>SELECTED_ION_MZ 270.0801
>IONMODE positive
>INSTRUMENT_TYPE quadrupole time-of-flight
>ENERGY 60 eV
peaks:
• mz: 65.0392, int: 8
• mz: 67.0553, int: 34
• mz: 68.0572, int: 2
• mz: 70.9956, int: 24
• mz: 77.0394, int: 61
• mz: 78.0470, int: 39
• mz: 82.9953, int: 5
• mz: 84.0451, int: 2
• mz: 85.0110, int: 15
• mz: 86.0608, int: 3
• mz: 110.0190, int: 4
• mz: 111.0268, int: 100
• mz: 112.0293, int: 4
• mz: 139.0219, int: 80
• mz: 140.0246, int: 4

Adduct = [M+H]+
Neutral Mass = 269.0722
Formula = C12H15NO4S
Smiles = Cc1cc(C(=O)N2CCOC(C(=O)O)C2)c(C)s1
